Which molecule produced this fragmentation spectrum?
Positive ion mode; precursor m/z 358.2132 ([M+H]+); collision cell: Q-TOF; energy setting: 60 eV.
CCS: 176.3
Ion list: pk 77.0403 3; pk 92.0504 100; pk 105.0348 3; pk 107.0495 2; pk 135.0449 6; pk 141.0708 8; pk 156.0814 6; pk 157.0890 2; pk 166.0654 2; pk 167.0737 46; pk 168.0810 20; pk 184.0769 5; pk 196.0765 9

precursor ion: C20H28N3O3+
fragments: 196.0765 C13H10NO+; 184.0769 C12H10NO+; 168.0810 C12H10N+; 167.0737 C12H9N+; 156.0814 C11H10N+; 135.0449 C8H7O2+; 92.0504 C6H6N+; 77.0403 C6H5+
diagnostic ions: 107.0495 = hydroxybenzyl, 77.0403 = phenyl
formula: C20H27N3O3
smiles: COc1cc(CNCC2CN(C)CCO2)ccc1OCc1ccncc1
name: ({3-methoxy-4-[(pyridin-4-yl)methoxy]phenyl}methyl)[(4-methylmorpholin-2-yl)methyl]amine
